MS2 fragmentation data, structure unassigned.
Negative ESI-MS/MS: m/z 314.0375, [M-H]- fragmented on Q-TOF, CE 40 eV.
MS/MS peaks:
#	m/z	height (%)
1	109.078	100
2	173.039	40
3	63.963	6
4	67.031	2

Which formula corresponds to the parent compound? C12H14ClN3O3S
Name: N-(2-chloro-6-hydroxyphenyl)-1-(propan-2-yl)-1H-imidazole-4-sulfonamide
Structure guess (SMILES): CC(C)n1cnc(S(=O)(=O)Nc2c(O)cccc2Cl)c1
